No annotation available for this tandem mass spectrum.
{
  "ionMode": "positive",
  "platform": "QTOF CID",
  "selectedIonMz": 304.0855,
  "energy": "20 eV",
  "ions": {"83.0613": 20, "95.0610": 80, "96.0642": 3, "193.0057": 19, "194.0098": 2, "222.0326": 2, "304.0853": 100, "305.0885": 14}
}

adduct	[M+H]+
formula	C15H14ClN3O2
smiles	Cc1c(C(=O)NCc2cnn(C)c2)oc2ccc(Cl)cc12
